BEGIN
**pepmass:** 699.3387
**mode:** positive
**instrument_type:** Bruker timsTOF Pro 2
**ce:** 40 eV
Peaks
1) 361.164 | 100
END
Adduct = [2M+Na]+
Neutral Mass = 338.1743
Formula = C19H22N4O2
Fragments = 361.164 C19H22N4NaO2+
